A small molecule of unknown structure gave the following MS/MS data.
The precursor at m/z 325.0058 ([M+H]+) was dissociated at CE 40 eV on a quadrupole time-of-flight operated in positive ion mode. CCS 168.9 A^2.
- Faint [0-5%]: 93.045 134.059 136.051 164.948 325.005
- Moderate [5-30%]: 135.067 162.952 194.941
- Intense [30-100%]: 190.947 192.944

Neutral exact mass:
323.9981
Which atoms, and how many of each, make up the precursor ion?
C13H8Cl2FN4O+
Formula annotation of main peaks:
190.947 C7H2Cl2FO+; 162.952 C6H2Cl2F+; 135.067 C6H7N4+
Fragment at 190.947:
C7H2Cl2FO+
For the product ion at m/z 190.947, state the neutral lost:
C6H6N4
Proposed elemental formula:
C13H7Cl2FN4O
DBE:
11
Present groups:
amide, benzene ring, pyridine, aryl fluoride, aryl chloride
Proposed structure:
O=C(Nc1nnc2ccccn12)c1cc(F)c(Cl)cc1Cl
